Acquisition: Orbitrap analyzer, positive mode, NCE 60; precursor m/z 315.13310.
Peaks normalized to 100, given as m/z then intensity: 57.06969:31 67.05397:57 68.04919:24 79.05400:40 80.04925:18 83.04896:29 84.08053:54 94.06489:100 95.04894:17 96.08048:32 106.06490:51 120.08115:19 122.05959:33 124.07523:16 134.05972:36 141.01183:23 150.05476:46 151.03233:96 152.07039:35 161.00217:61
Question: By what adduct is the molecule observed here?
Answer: [M+H]+
Question: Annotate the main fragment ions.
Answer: 150.05476 C8H8NO2+, 106.06490 C7H8N+, 94.06489 C6H8N+, 79.05400 C6H7+, 67.05397 C5H7+
Question: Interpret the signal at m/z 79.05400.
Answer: C6H7+
Question: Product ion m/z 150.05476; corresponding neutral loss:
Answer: C9H11NO2
Question: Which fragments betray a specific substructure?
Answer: 57.06969 = butyl cation
Question: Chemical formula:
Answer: C17H18N2O4
Question: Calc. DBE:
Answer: 10
Question: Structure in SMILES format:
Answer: O=C(Nc1ccc2c(c1)COC2)c1coc(C2CCOCC2)n1
